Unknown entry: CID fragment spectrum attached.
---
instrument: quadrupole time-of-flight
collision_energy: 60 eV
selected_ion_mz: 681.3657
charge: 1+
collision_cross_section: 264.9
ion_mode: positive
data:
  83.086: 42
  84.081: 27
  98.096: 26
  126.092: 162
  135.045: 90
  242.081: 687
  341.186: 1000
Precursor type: [2M+H]+. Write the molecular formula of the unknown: C20H24N2O3. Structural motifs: amide, benzene ring, piperidine, furan. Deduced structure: Cc1cc(C(=O)N2CCCC(C)C2)ccc1NC(=O)c1occc1C.
